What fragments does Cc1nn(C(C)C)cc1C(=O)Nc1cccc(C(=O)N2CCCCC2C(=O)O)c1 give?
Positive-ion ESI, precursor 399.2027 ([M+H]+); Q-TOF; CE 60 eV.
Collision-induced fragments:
tall	109.040 151.087
short	116.050 120.045 145.053 146.024 185.071 200.083 228.077 270.123
CCS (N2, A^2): 199.4
